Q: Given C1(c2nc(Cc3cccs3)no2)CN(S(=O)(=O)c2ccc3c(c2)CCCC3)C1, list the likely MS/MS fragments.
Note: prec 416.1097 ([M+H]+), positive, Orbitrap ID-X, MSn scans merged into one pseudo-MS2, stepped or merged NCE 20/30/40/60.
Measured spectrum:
Mass:
416.1109; 195.0473; 193.0429; 159.0915; 149.0958; 139.0322; 138.0245; 131.0854; 122.0057; 116.0618; 112.0214; 99.0136; 97.0104; 91.0540; 85.0106; 65.0385; 55.0177; 53.0385; 44.9793; 42.0339
norm. int.:
11; 21; 52; 23; 10; 94; 7; 7; 8; 9; 29; 43; 100; 43; 10; 7; 13; 38; 18; 10
label:
C20H22N3O3S2+; C10H11O2S+; C9H9N2OS+; -; -; C6H7N2S+; C6H6N2S+; C10H11+; C6H4NS+; C9H8+; C5H6NS+; -; C5H5S+; C7H7+; C4H5S+; -; -; C4H5+; -; C2H4N+
